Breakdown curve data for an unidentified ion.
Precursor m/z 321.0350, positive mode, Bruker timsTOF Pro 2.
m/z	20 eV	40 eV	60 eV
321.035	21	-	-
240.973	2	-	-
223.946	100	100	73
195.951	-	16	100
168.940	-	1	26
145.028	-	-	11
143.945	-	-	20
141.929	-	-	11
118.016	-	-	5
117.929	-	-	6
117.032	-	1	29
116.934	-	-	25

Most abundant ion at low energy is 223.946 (C7H3BrN3O+); at high energy it is 195.951 (C6H3BrN3+).
Fragmented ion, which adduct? [M+H]+. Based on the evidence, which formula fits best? C13H13BrN4O. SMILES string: O=C(NC1CC=CCC1)c1cnn2cc(Br)cnc12.
